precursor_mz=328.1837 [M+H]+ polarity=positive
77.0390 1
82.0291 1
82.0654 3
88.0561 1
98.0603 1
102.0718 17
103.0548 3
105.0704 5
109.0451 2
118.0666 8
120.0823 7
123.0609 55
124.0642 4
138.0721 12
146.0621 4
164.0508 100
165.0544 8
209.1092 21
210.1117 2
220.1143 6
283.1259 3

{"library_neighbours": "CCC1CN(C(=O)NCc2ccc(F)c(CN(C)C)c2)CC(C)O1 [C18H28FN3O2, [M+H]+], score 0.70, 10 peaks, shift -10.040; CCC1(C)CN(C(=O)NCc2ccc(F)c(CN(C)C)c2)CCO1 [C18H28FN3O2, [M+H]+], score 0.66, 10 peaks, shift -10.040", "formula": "C16H23F2N3O2", "precursor_ion": "C16H24F2N3O2+", "smiles": "CN(C)Cc1cc(CNC(=O)N2CC(F)CC2CO)ccc1F", "instrument": "Bruker timsTOF Pro 2", "collision_energy": "40 eV", "ccs": "165.9"}
